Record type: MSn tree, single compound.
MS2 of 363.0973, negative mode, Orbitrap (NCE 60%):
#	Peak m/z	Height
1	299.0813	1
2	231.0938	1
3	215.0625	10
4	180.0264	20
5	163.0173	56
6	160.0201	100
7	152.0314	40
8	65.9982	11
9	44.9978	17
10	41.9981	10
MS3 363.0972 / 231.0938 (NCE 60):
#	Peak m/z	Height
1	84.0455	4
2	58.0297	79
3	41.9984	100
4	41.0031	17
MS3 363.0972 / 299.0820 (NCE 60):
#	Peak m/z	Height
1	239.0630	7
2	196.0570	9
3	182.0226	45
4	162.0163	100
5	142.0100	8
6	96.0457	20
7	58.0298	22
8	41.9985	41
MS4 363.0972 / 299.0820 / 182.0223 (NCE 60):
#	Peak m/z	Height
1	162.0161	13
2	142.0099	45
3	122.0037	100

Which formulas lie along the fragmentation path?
C15H15F4N2O4-, minus C2H3F3O3 gives C13H12FN2O-
C15H15F4N2O4-, minus CH4O3 gives C14H11F4N2O-, minus C5H8FNO gives C9H3F3N-
{"adduct": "[M+HCOO]-", "formula": "C14H14F4N2O2", "smiles": "O=C1CCCC(C(=O)NCc2ccc(F)cc2C(F)(F)F)N1"}
